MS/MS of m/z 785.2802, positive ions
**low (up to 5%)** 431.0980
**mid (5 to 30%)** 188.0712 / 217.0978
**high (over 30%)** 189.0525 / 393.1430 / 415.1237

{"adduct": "[2M+H]+", "formula": "C20H19F3N2O3", "fragments": "189.0525 C9H8F3O+", "smiles": "O=C(NCc1ccc(OCC(F)(F)F)cc1)c1cccc(N2CCCC2=O)c1", "instrument": "Bruker timsTOF Pro 2", "collision_energy": "20/40/60 eV combined", "ccs": "269.1"}
